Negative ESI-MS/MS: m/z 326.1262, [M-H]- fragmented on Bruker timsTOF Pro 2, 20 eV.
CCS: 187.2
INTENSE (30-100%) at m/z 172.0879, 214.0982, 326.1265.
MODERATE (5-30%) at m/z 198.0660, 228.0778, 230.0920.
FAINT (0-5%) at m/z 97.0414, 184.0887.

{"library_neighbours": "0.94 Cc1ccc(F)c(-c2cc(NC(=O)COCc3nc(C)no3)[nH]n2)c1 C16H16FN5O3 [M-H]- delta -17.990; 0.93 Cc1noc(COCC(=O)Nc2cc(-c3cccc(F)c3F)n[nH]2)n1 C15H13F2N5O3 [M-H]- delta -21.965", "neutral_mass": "327.1331", "formula": "C16H17N5O3", "fragments": "230.0920 C12H12N3O2-; 228.0778 C12H10N3O2-; 214.0982 C12H12N3O-; 198.0660 C11H8N3O-; 184.0887 C11H10N3-; 172.0879 C10H10N3-", "groups": "amide, benzene ring, pyrazole", "smiles": "Cc1noc(COCC(=O)Nc2cc(-c3ccccc3C)n[nH]2)n1"}
